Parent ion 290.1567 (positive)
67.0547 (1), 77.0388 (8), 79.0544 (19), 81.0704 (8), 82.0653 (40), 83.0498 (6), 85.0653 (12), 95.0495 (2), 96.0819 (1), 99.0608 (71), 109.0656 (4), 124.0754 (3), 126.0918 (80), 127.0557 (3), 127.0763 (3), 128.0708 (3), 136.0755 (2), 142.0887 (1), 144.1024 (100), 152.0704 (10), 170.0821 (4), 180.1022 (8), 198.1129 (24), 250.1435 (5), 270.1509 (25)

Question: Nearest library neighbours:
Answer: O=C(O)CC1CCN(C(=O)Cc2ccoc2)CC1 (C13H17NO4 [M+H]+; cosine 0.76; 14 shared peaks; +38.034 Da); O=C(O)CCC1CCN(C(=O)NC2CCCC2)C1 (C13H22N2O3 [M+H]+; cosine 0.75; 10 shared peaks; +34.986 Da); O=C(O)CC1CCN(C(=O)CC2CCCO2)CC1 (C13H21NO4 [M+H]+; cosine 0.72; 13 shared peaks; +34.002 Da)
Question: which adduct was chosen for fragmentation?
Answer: [M+H]+
Question: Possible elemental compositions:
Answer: C7H21F2N7OS (-0.7 ppm), C9H19N7O4 (-1.5 ppm), C14H21F2NO3 (+1.6 ppm), C11H22F3NO4 (-2.3 ppm), C10H20FN7S (+3.2 ppm); 15 CHNOPSFCl formulas within 10 ppm
Question: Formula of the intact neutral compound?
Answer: C14H21F2NO3
Question: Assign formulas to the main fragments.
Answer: 270.1509 C14H21FNO3+; 198.1129 C10H16NO3+; 144.1024 C7H14NO2+; 126.0918 C7H12NO+; 99.0608 C6H8F+; 85.0653 C5H9O+; 82.0653 C5H8N+; 79.0544 C6H7+
Question: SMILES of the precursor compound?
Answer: O=C(O)CC1CCN(C(=O)C2CCC(F)(F)CC2)CC1
Question: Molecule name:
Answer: 2-[1-(4,4-difluorocyclohexanecarbonyl)piperidin-4-yl]acetic acid
Question: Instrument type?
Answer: Bruker timsTOF Pro 2
Question: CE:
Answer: 40 eV
Question: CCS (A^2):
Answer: 167.6
